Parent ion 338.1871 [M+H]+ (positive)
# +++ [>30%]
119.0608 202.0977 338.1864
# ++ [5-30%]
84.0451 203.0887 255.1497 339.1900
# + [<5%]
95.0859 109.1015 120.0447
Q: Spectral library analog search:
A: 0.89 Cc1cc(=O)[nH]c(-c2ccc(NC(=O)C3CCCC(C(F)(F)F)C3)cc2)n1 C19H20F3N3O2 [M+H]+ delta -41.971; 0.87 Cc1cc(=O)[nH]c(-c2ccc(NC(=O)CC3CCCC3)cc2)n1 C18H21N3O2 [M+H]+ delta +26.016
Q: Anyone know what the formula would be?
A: C20H23N3O2
Q: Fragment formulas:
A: 202.0977 C11H12N3O+; 95.0859 C7H11+; 84.0451 C4H6NO+
Q: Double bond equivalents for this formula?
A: 11
Q: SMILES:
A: Cc1cc(=O)[nH]c(-c2ccc(NC(=O)CC3CC4CCC3C4)cc2)n1
Q: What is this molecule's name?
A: 2-{bicyclo[2.2.1]heptan-2-yl}-N-[4-(4-methyl-6-oxo-1,6-dihydropyrimidin-2-yl)phenyl]acetamide
Q: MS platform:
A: Bruker timsTOF Pro 2
Q: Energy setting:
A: 40 eV
Q: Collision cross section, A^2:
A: 195.1
